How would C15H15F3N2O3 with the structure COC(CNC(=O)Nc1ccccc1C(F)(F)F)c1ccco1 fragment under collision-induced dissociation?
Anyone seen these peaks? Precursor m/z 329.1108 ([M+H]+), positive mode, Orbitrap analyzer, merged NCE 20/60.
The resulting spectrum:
over 30%:
110.0597,297.0850
5 to 30%:
82.0648,67.0539,277.0787,83.0488,168.0257
up to 5%:
65.0383,80.0491,67.0414,44.0129,55.0540,92.0492,146.0236
